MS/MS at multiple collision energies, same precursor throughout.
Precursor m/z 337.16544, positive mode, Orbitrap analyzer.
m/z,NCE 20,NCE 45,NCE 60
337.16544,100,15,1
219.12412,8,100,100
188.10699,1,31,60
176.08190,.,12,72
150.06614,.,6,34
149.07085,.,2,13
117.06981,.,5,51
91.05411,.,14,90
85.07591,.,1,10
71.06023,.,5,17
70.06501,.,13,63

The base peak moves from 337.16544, C19H21N4O2+, at the lowest energy to 219.12412, C11H15N4O+, at the highest.
1. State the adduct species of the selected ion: [M+H]+
2. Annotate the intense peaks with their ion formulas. 219.12412 C11H15N4O+, 188.10699 C12H14NO+, 176.08190 C9H10N3O+, 150.06614 C7H8N3O+, 91.05411 C7H7+, 70.06501 C4H8N+
3. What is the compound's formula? C19H20N4O2
4. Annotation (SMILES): Cc1ccc2oc(N3CCN(C(=O)Cc4ccccc4)CC3)nc2n1
